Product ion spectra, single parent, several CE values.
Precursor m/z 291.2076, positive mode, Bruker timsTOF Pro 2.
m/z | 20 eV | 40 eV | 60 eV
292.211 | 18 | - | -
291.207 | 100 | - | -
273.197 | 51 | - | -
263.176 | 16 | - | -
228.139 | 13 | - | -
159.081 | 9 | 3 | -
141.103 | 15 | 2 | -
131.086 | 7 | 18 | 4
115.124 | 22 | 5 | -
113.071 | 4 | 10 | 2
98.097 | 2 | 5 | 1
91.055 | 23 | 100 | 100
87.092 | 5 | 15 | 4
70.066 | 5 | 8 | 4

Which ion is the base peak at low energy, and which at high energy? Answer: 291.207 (C17H27N2O2+) and 91.055 (C7H7+), respectively.
1. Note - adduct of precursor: [M+H]+
2. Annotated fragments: 273.197 C17H25N2O+, 263.176 C15H23N2O2+, 228.139 C15H18NO+, 141.103 C7H13N2O+, 131.086 C10H11+, 115.124 C6H15N2+, 113.071 C5H9N2O+, 91.055 C7H7+
3. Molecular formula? C17H26N2O2
4. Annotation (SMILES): CN(C)C1CCN(C(=O)C(C)(O)CCc2ccccc2)C1
